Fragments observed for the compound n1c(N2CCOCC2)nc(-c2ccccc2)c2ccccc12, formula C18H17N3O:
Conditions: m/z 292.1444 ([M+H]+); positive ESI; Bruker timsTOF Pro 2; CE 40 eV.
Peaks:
77.0389: 9
129.0452: 4
143.0608: 7
170.0714: 4
205.0764: 37
206.0970: 10
207.0922: 15
221.1074: 13
234.1037: 3
246.1031: 5
248.1188: 100
274.1341: 3
290.1299: 2
292.1448: 25
